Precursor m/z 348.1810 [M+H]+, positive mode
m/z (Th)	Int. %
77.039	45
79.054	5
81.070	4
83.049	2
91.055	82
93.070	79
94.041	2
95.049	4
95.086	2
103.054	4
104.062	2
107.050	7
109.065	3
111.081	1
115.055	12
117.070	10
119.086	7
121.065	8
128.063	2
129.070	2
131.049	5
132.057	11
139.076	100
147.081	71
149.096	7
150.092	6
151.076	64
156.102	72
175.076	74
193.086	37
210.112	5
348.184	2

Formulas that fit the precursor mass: C19H25NO5 (+1.3 ppm), C17H27F2NO2S (+1.9 ppm), C13H26N5O4P (+4.3 ppm), C15H21N7O3 (+9.0 ppm); 41 CHNOPSFCl formulas within 10 ppm
From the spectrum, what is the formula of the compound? C19H25NO5
Main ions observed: 175.076 C11H11O2+, 156.102 C8H14NO2+, 139.076 C8H11O2+, 93.070 C7H9+, 91.055 C7H7+
Q: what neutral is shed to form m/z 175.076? C8H15NO3
Which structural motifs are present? carboxylic acid; amide; methoxy; benzene ring
Structure, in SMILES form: COc1cccc(C(C)(CC(=O)O)NC(=O)C2CC23CCOCC3)c1
MS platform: Bruker timsTOF Pro 2
CE: 20/40/60 eV combined
CCS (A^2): 180.0
